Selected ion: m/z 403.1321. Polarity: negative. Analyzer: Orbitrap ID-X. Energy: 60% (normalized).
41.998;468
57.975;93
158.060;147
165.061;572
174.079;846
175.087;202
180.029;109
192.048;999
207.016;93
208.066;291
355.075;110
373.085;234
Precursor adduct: [M-H]-. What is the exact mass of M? 404.1406. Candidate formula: C20H24N2O5S. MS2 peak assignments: 192.048 C10H10NOS-; 165.061 C9H11NS-; 41.998 CNO-. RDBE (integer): 10. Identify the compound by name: 2-[(3,4,5-trimethoxybenzoyl)amino]-5,6,7,8-tetrahydro-4H-cyclohepta[b]thiophene-3-carboxamide. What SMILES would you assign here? COc1cc(C(=O)Nc2sc3c(c2C(N)=O)CCCCC3)cc(OC)c1OC.
